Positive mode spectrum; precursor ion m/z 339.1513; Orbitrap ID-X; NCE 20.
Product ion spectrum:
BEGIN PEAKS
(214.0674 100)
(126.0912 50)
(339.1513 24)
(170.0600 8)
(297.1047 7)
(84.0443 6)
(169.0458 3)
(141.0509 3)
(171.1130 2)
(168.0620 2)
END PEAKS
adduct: [M+H]+
neutral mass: 338.1442
formula: C17H20F2N2O3
fragments: 297.1047 C14H15F2N2O3+, 214.0674 C10H10F2NO2+, 169.0458 C9H7F2O+, 126.0912 C7H12NO+, 84.0443 C4H6NO+
smiles: CC(C)N1C(=O)CCC1C(=O)NC1(c2c(F)cccc2F)COC1
